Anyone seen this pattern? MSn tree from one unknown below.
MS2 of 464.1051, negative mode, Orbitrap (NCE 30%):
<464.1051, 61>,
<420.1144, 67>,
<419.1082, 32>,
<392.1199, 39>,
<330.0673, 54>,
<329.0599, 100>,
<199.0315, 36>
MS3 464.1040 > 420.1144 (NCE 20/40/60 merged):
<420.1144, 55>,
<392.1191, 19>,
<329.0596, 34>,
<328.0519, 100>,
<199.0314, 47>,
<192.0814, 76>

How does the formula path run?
C29H19ClNO3- -(CO2)-> C28H19ClNO-
{"adduct": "[M-H]-", "formula": "C29H20ClNO3", "smiles": "O=C(O)c1cccc(CN2C(=O)C(=C(c3ccccc3)c3ccc(Cl)cc3)c3ccccc32)c1"}
